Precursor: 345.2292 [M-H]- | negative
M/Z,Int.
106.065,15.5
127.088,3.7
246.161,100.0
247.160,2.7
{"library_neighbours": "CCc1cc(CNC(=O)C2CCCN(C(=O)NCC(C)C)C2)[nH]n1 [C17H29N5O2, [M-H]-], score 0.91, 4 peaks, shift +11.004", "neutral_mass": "346.2369", "candidate_formulas": "C19H30N4O2 (-1.2 ppm), C12H30N10S (-3.1 ppm), C16H31FN4O3 (-4.5 ppm), C17H35N2O3P (-5.9 ppm), C19H35FO2S (+6.6 ppm); 15 CHNOPSFCl formulas within 10 ppm", "formula": "C19H30N4O2", "precursor_ion": "C19H29N4O2-", "fragments": "246.161 C14H20N3O-, 127.088 C6H11N2O-, 106.065 C7H8N-", "smiles": "Cc1ccc(CCNC(=O)C2CCCN(C(=O)NCC(C)C)C2)cn1", "instrument": "Bruker timsTOF Pro 2", "collision_energy": "stepped 20/40/60 eV", "ccs": "187.6"}
